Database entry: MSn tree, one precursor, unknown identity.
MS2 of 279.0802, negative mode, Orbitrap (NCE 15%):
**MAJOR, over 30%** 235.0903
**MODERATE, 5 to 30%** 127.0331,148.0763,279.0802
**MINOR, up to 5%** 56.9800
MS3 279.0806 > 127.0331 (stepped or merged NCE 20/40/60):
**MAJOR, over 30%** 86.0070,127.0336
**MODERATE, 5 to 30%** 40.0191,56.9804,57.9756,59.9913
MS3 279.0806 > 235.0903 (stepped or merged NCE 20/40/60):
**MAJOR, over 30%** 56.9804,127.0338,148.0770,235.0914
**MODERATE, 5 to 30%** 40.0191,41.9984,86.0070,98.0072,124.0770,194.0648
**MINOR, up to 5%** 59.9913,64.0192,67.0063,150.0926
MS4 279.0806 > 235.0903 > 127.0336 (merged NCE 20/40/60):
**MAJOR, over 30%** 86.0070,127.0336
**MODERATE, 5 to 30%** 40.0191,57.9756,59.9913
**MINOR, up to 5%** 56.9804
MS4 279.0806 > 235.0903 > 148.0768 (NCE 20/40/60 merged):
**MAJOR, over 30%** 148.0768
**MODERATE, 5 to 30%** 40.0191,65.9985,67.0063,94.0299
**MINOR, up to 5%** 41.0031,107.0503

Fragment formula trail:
C13H15N2O3S- -(C8H8O3)-> C5H7N2S-
C13H15N2O3S- -(CO2)-> C12H15N2OS- -(C7H8O)-> C5H7N2S-
1. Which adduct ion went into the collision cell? [M-H]-
2. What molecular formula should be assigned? C13H16N2O3S
3. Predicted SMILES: O=C(O)c1csc(CCNC(=O)C2CC=CCC2)n1
